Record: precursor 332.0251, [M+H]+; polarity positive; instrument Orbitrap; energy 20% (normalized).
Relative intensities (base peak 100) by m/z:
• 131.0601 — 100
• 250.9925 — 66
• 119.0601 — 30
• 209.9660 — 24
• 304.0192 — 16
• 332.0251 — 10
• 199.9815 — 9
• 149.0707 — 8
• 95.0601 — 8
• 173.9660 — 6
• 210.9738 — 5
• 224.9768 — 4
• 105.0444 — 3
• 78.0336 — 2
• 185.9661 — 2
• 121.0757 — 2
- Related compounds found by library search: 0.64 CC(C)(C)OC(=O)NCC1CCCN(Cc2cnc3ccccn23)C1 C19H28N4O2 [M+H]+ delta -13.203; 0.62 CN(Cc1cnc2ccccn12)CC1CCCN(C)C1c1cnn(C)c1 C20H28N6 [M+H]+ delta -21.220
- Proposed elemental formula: C12H10BrN7
- Which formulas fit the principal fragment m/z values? 173.9660 C4H5BrN3+
- SMILES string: n1nc(CNc2ncc(Br)cn2)cn1-c1ccncc1
